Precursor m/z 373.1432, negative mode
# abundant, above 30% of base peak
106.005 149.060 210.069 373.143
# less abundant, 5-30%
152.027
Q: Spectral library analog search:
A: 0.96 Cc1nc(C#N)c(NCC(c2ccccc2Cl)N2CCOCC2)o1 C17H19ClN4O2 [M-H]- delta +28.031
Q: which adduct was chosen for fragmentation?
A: [M-H]-
Q: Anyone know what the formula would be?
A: C19H23ClN4O2
Q: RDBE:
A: 10
Q: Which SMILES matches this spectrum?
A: CC(C)c1nc(C#N)c(NCC(c2ccccc2Cl)N2CCOCC2)o1
Q: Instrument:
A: Bruker timsTOF Pro 2
Q: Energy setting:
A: 20/40/60 eV combined
Q: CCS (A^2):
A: 197.1
